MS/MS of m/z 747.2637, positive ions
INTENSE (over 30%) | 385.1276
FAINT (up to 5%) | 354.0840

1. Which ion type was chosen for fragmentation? [2M+Na]+
2. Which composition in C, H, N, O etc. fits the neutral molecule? C20H18N4O3
3. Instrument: Bruker timsTOF Pro 2
4. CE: stepped 20/40/60 eV
5. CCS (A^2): 259.5
